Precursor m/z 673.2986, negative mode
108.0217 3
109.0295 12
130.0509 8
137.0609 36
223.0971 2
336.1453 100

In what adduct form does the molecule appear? [2M-H]-
Calc. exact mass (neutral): 337.1525
Which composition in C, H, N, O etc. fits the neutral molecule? C17H23NO6
Main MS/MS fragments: 336.1453 C17H22NO6-; 137.0609 C8H9O2-; 130.0509 C5H8NO3-; 109.0295 C6H5O2-; 108.0217 C6H4O2-
RDBE: 7
What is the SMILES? C1COCC(C(=O)O)N1C(=O)CCCOc1ccccc1OCC
Which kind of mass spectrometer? Bruker timsTOF Pro 2
Collision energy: 20/40/60 eV combined
Collision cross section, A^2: 249.3
